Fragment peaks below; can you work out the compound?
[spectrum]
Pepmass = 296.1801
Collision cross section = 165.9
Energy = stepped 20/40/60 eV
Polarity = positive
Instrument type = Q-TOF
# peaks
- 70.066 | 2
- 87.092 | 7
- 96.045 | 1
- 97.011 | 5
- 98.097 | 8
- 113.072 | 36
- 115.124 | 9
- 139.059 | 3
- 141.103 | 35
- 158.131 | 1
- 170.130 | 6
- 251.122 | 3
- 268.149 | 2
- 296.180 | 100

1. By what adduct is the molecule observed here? [M+H]+
2. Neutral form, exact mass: 295.1718
3. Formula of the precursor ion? C15H26N3OS+
4. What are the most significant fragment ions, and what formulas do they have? 170.130 C8H16N3O+, 141.103 C7H13N2O+, 115.124 C6H15N2+, 113.072 C5H9N2O+, 98.097 C6H12N+, 87.092 C4H11N2+
5. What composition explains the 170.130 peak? C8H16N3O+
6. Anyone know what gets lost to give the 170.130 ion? C7H10S
7. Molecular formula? C15H25N3OS
8. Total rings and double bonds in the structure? 5
9. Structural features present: tertiary amine; urea; pyrrolidine; thiophene
10. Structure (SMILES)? CN(C)C1CCN(C(=O)NCC(C)(C)c2cccs2)C1
